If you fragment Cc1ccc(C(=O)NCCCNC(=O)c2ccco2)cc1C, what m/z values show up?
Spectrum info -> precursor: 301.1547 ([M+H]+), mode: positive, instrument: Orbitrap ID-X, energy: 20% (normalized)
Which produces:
mass_to_charge <- c(133.0643, 301.1543, 152.0701, 151.0861, 214.0860, 190.1223)
y <- c(100, 41, 24, 24, 14, 9)
ann <- c("C9H9O+", "C17H21N2O3+", "C8H10NO2+", "C8H11N2O+", "C13H12NO2+", "C12H16NO+")
